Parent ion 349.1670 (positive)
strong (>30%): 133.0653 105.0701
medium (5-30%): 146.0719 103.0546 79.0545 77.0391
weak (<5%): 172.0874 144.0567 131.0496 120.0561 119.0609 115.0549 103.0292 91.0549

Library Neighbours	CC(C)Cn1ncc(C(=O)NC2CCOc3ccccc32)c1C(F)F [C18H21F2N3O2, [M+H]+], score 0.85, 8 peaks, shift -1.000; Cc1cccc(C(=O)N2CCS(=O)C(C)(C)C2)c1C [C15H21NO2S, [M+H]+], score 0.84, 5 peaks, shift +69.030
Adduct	[M+H]+
Formula	C20H20N4O2
Fragments	146.0719 C8H8N3+; 133.0653 C9H9O+; 105.0701 C8H9+; 103.0546 C8H7+; 77.0391 C6H5+
Rdbe	13
Groups	amide; nitrile; benzene ring; pyridine; piperazine
Name	2-[4-(3,4-dihydro-2H-1-benzopyran-4-carbonyl)piperazin-1-yl]pyridine-4-carbonitrile
Smiles	c1ccc2c(c1)C(C(=O)N1CCN(c3cc(C#N)ccn3)CC1)CCO2
Instrument	Bruker timsTOF Pro 2
Collision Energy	60 eV
Ccs	181.6
